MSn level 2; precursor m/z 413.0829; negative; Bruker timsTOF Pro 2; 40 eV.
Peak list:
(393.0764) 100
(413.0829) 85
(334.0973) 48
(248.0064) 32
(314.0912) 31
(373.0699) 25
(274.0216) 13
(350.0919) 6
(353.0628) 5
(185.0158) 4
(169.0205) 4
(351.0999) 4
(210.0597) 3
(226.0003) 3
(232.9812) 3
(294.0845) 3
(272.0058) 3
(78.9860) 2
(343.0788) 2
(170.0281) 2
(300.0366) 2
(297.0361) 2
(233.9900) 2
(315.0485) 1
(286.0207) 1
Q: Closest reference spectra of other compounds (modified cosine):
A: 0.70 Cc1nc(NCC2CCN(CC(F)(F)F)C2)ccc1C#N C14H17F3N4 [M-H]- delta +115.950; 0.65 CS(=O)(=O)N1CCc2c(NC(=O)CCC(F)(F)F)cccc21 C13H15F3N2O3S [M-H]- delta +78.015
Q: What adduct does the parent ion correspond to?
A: [M-H]-
Q: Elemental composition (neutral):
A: C15H21F3N2O4S2
Q: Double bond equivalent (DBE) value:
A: 5
Q: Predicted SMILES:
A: c1(NC2CCCN(CC(F)(F)F)C2)ccc(S(C)(=O)=O)cc1S(C)(=O)=O
Q: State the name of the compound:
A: N-(2,4-dimethanesulfonylphenyl)-1-(2,2,2-trifluoroethyl)piperidin-3-amine
